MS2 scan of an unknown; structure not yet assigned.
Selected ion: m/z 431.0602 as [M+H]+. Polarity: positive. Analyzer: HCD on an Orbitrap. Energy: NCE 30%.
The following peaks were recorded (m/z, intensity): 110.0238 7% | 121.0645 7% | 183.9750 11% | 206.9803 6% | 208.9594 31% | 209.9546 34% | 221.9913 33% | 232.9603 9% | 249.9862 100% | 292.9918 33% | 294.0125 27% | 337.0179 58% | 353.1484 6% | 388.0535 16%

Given [M+H]+, one obtains M = 431.0602 - 1.0073 = 430.0529 Da.
The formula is C20H19BrN2O4 (+0.2 ppm, RDBE 12).
What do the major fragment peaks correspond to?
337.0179 C14H14BrN2O3+, loss of C6H6O
292.9918 C12H10BrN2O2+, loss of C8H10O2
249.9862 C11H9BrNO+, loss of C9H11NO3
221.9913 C10H9BrN+, loss of C10H11NO4
209.9546 C8H5BrNO+, loss of C12H15NO3
Product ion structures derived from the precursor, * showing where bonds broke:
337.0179 *CCOC(=O)C1=C(C)NC(=O)NC1c1ccc(Br)cc1
292.9918 *C(=O)C1=C(C)NC(=O)NC1c1ccc(Br)cc1
209.9546 *C(=O)NC(*)c1ccc(Br)cc1
Formula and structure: C20H19BrN2O4; CC1=C(C(=O)OCCOc2ccccc2)C(c2ccc(Br)cc2)NC(=O)N1
